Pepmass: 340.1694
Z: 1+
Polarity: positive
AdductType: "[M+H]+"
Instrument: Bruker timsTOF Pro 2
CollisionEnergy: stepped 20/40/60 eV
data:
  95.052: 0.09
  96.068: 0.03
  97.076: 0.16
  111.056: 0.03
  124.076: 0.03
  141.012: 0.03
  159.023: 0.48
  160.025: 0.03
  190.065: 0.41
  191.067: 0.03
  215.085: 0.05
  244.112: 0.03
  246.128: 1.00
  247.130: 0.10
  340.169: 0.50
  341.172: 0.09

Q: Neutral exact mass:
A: 339.1617
Q: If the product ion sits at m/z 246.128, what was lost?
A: C6H6O
Q: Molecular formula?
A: C16H25N3O3S
Q: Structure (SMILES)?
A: Cc1nn(CC(C)C)c(C)c1S(=O)(=O)N(C)C(C)c1ccco1
